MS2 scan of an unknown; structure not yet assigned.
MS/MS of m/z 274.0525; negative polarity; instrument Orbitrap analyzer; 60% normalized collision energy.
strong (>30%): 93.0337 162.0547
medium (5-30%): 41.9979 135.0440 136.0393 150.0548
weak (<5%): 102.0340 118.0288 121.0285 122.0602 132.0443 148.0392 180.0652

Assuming [M-H]-, subtracting the adduct gives 274.0525 + 1.0073 = 275.0598 Da for the neutral.
Candidates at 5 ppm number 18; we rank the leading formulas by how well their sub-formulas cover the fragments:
C11H11F2NO5 -2.7 ppm, 100%
C7H10FN7O2S -1.1 ppm, 99%
C14H10FNO4 +1.4 ppm, 99%
C10H15ClN3O2P +2.7 ppm, 99%
C8H14N5O2PS -2.9 ppm, 99%
In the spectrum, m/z 180.0652 is attributed to C9H10NO3- from C11H11F2NO5, which C14H10FNO4 cannot reproduce.
Given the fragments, C11H11F2NO5 is the most plausible formula (-2.7 ppm; RDBE 6).
Given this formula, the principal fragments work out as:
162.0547 C9H8NO2-, loss of C2H2F2O3
150.0548 C8H8NO2-, loss of C3H2F2O3
136.0393 C7H6NO2-, loss of C4H4F2O3
135.0440 C8H7O2-, loss of C3H3F2NO3
93.0337 C6H5O-, loss of C5H5F2NO4
41.9979 CNO-, loss of C10H10F2O4; cyanate
Fragment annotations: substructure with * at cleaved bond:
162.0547 *c1ccccc1C(=O)NC(*)CO
136.0393 *NC(=O)c1ccccc1O*
93.0337 *Oc1ccccc1*
Annotation: O=C(NC(CO)C(=O)O)c1ccccc1OC(F)F, C11H11F2NO5
